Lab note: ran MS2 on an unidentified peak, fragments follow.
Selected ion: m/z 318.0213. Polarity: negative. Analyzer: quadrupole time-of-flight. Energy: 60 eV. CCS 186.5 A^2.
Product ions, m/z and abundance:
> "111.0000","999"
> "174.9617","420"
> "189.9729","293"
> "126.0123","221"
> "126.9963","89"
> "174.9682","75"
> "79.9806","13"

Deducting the [M-H]- adduct from the precursor gives 318.0213 + 1.0073 = 319.0286 Da.
82 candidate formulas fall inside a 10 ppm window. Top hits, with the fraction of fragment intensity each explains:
C9H8F2N5O4P +1.2 ppm, 100%
C12H14ClNO5S +1.4 ppm, 100%
C11H14NO6PS +2.0 ppm, 100%
C10H13N3O5S2 -3.4 ppm, 100%
Spectrum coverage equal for C12H14ClNO5S and C10H13N3O5S2. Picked C12H14ClNO5S, +1.4 ppm, RDBE 6.
Identify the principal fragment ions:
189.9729 C6H5ClNO2S-, loss of C6H8O3
174.9617 C6H4ClO2S-, loss of C6H9NO3
111.0000 C6H4Cl-, loss of C6H9NO5S
Taken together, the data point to O=C(O)CC1CN(S(=O)(=O)c2ccc(Cl)cc2)CCO1 (C12H14ClNO5S).
